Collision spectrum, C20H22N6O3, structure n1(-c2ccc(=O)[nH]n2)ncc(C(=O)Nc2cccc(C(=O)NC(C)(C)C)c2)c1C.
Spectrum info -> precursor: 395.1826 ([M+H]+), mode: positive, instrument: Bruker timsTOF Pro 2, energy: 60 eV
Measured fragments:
• 203.057  100 = C9H7N4O2+
• 175.062  2 = C8H7N4O+
• 148.051  15
• 146.048  8
CCS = 210.7
